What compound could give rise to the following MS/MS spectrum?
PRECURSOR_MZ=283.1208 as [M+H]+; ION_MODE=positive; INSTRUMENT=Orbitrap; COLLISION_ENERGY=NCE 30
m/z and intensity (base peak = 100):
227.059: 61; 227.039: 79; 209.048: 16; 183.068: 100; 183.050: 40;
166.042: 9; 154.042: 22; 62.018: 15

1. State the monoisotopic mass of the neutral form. 282.1135
2. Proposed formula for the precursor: C14H20ClN2O2+
3. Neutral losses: C4H8 (butene) to 227.059; C5H8O2 (a Boc group, as isobutene + CO2) to 183.068
4. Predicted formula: C14H19ClN2O2
5. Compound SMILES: CC(C)(C)OC(=O)N1CCc2cc(N)c(Cl)cc2C1
